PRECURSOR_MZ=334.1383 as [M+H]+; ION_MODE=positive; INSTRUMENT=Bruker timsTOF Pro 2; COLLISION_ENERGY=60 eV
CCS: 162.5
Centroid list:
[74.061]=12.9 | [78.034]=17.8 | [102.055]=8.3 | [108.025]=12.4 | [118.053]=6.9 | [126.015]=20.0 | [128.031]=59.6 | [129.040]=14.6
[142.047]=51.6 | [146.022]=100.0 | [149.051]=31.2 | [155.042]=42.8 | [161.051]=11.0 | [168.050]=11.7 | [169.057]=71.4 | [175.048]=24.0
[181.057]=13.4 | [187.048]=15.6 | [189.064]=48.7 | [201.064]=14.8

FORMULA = C14H18F3N3O3
SMILES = CN(CC(=O)O)CC1CN(c2cccc(C(F)(F)F)n2)CCO1
